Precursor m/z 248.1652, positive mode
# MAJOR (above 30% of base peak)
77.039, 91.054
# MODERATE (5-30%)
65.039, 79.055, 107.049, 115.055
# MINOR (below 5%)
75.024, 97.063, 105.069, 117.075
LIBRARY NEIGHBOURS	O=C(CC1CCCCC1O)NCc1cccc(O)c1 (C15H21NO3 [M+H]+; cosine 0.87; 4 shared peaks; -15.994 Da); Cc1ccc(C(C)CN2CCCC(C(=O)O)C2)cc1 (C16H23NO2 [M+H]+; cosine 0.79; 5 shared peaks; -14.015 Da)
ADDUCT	[M+H]+
FORMULA	C15H21NO2
FRAGMENTS	107.049 C7H7O+; 91.054 C7H7+; 77.039 C6H5+
SMILES	CCOc1ccccc1CNC(=O)C1CC1(C)C
INSTRUMENT	Bruker timsTOF Pro 2
COLLISION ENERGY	60 eV
CCS	157.1
